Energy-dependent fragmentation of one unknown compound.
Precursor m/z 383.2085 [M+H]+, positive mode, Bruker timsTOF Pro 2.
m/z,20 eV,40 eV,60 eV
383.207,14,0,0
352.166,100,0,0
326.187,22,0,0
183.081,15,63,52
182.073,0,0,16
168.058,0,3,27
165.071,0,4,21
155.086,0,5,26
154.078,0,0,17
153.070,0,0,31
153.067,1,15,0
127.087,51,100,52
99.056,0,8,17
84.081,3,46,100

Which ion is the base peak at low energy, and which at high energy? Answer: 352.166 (C20H22N3O3+) and 84.081 (C5H10N+), respectively.
{"formula": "C21H26N4O3", "smiles": "CNC(=O)NC1CCN(C(=O)NCc2cccc(Oc3ccccc3)c2)CC1"}
